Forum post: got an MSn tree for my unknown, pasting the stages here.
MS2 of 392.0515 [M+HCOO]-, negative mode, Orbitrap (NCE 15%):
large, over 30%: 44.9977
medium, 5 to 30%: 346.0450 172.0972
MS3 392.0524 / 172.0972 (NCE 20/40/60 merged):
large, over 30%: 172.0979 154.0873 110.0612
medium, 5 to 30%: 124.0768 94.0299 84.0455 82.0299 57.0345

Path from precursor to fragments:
C15H20BrFNO5-, minus C7H6BrFO2 gives C8H14NO3-
{"formula": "C14H19BrFNO3", "smiles": "OCC1CC(O)CN1CC(C)(O)c1ccc(Br)cc1F"}
